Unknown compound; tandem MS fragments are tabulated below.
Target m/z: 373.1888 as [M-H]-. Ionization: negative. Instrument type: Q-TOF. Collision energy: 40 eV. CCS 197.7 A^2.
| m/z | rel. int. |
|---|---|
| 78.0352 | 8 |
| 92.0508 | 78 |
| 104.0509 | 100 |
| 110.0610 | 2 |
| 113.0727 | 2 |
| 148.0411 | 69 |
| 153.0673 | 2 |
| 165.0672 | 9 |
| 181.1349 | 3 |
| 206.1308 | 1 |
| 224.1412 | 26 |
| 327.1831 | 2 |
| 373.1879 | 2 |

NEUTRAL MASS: 374.1954
PRECURSOR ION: C19H25N4O4-
FRAGMENTS: 148.0411 C8H6NO2-; 104.0509 C7H6N-; 92.0508 C6H6N-
FORMULA: C19H26N4O4
RDBE: 9
GROUPS: carboxylic acid; amide; urea; pyridine; piperidine; pyrrolidine
SMILES: C(Cc1ccncc1)(NC(=O)C1CCN(C(=O)N2CCCC2)CC1)C(=O)O
NAME: 3-(pyridin-4-yl)-2-{[1-(pyrrolidine-1-carbonyl)piperidin-4-yl]formamido}propanoic acid
